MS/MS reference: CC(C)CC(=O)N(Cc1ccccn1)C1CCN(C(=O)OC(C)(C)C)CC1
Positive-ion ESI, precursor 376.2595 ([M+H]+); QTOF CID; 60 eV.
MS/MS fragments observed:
84.081:999 109.077:988 92.050:755 135.056:51 82.065:50 128.071:44 192.151:35 67.055:30
